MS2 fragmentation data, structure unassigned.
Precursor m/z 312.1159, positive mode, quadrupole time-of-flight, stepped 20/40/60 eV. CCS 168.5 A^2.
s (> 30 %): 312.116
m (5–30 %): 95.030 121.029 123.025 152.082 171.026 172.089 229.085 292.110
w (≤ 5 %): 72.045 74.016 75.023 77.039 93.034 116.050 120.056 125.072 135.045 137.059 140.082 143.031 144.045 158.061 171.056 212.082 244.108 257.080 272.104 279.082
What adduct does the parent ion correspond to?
[M+H]+
Determine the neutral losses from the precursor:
FH (hydrogen fluoride) to 292.110
Candidate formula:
C14H15F2N3O3
Functional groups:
amide, methoxy, benzene ring, pyrazole
Which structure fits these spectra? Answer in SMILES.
COc1c(NC(=O)c2ccccc2OC(F)F)c(C)nn1C
What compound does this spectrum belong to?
2-(difluoromethoxy)-N-(5-methoxy-1,3-dimethyl-1H-pyrazol-4-yl)benzamide
